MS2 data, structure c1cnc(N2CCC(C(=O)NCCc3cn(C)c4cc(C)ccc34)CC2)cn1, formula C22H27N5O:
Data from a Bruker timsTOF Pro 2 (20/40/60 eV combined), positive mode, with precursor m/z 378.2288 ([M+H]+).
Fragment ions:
- 30-100%: 172.113,190.098,378.230
- 5-30%: 108.056,134.072,156.082,157.089,162.103
